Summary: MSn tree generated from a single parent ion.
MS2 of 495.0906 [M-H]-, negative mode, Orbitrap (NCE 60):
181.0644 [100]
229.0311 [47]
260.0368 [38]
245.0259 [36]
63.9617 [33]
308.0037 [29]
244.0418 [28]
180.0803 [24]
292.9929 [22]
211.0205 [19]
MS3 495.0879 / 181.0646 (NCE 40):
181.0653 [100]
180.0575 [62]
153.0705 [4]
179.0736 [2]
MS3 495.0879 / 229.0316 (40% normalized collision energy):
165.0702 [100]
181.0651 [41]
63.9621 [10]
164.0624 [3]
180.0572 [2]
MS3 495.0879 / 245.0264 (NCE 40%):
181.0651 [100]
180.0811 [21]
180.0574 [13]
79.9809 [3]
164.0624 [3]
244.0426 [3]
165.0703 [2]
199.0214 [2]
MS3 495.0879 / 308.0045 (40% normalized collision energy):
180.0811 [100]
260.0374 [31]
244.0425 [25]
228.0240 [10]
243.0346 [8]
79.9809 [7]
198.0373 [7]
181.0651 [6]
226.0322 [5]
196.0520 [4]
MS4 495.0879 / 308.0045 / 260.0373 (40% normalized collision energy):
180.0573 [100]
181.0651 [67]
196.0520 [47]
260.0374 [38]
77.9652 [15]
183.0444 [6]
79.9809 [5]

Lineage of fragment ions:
C21H23N2O8S2-, minus C8H13NO4 gives C13H10NO4S2-, minus OS gives C13H10NO3S-
{"formula": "C21H24N2O8S2", "smiles": "CCC(NS(=O)(=O)c1ccc2c(c1)Cc1cc(S(=O)(=O)NC(CC)C(=O)O)ccc1-2)C(=O)O"}
